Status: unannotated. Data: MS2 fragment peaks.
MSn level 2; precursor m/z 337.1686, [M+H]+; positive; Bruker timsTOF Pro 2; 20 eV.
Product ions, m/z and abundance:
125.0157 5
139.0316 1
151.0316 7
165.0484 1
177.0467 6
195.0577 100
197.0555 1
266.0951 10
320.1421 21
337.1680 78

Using [M+H]+, the arithmetic 337.1686 - 1.0073 gives 336.1613 Da for M.
Of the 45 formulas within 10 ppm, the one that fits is C18H25ClN2O2 (+2.6 ppm, RDBE 7).
Peak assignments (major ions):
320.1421 C18H23ClNO2+, loss of ammonia (H3N)
266.0951 C14H17ClNO2+, loss of C4H9N
195.0577 C11H12ClO+, loss of C7H14N2O
177.0467 C11H10Cl+, loss of C7H16N2O2
151.0316 C9H8Cl+, loss of C9H18N2O2
Hence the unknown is CC1(C)CN(C(=O)C2(c3ccccc3Cl)CCOCC2)CCN1, corresponding to C18H25ClN2O2.
